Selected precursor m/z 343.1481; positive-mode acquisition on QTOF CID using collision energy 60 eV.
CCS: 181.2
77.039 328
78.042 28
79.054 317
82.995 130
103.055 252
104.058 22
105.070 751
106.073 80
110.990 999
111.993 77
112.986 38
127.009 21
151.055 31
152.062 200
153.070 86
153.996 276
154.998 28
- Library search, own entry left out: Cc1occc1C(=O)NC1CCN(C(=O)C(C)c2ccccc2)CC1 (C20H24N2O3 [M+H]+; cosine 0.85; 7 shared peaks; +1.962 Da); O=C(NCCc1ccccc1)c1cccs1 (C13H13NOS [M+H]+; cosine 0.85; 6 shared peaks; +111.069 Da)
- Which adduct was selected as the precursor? [M+H]+
- Neutral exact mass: 342.1402
- Which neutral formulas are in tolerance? C27H18 (-0.1 ppm), C19H22N2O2S (+1.8 ppm), C12H25ClFN4O2P (+6.0 ppm), C11H20F6N2O3 (+8.8 ppm); 65 CHNOPSFCl formulas within 10 ppm
- Formula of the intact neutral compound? C19H22N2O2S
- Give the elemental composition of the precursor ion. C19H23N2O2S+
- Annotated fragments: 153.996 C6H4NO2S+; 110.990 C5H3OS+; 105.070 C8H9+; 79.054 C6H7+; 77.039 C6H5+
- Any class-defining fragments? 77.039 = phenyl
- Molecular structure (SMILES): C1CCCC1N(CCc1ccccc1)C(=O)c1ccc(C(N)=O)s1
